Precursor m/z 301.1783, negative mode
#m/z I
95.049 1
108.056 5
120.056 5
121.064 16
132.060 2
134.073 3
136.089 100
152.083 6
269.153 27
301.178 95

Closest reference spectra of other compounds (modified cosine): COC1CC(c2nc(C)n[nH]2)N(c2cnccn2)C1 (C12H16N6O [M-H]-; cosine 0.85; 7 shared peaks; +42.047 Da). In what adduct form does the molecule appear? [M-H]-. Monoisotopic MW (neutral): 302.1855. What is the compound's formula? C15H22N6O. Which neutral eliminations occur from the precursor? CH4O (methanol) to 269.153. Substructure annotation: methoxy, pyrrolidine, pyrimidine. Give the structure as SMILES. CCc1cc(N2CC(OC)CC2c2nc(C)n[nH]2)nc(C)n1. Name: 4-ethyl-6-[(2S,4R)-4-methoxy-2-(3-methyl-1H-1,2,4-triazol-5-yl)pyrrolidin-1-yl]-2-methylpyrimidine. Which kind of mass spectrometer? Bruker timsTOF Pro 2. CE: stepped 20/40/60 eV. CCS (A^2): 179.9.
